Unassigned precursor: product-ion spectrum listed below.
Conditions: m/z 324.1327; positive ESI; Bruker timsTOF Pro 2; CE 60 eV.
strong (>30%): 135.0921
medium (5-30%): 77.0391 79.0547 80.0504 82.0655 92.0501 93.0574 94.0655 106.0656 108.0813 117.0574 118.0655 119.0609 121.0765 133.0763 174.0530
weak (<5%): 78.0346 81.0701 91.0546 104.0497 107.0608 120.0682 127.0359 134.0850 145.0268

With [M+H]+ as the ion type, we get M = 324.1327 - 1.0073 = 323.1254.
Exam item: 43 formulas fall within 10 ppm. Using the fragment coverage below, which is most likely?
C16H16F3N3O +2.7 ppm, 100%
C14H13N9O +3.5 ppm, 100%
C18H17N3O3 -4.9 ppm, 100%
Both C16H16F3N3O and C14H13N9O annotate the same product ions, yet the formula is C16H16F3N3O (+2.7 ppm, RDBE 9).
Sub-formulas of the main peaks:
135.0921 C8H11N2+, loss of C8H6F3NO
121.0765 C7H9N2+, loss of C9H8F3NO
108.0813 C7H10N+, loss of C9H7F3N2O
106.0656 C7H8N+, loss of C9H9F3N2O
94.0655 C6H8N+, loss of C10H9F3N2O
Taken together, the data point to O=C(CN1CCn2cccc2C1)Nc1ccc(C(F)(F)F)cc1 (C16H16F3N3O).
